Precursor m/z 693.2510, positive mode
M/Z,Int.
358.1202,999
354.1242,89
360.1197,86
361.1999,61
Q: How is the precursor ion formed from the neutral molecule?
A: [2M+Na]+
Q: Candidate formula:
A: C16H21N3O3S
Q: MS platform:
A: Bruker timsTOF Pro 2
Q: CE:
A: stepped 20/40/60 eV
Q: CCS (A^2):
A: 255.9
